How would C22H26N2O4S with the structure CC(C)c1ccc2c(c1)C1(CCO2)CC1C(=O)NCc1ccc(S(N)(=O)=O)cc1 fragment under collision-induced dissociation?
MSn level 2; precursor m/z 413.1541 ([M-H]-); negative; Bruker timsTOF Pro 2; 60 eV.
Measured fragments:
ABUNDANT, 30-100%	104.051 / 169.021 / 185.040 / 201.128
LESS ABUNDANT, 5-30%	78.974 / 119.061 / 156.013 / 185.097
